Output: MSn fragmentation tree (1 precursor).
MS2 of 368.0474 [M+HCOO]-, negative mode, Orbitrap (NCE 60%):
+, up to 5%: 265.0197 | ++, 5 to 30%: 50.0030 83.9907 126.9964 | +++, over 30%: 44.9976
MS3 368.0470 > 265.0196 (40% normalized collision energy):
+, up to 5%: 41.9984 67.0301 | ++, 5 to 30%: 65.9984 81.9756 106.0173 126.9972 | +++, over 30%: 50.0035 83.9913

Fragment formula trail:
C15H15ClN3O4S- -(C3H5NO3)-> C12H10ClN2OS-
Q: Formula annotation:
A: C14H14ClN3O2S
Q: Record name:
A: N4-[2-(4-CHLOROPHENYL)ETHYL]-N2-METHYL-1,3-THIAZOLE-2,4-DICARBOXAMIDE
Q: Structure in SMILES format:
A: CNC(=O)c1nc(C(=O)NCCc2ccc(Cl)cc2)cs1
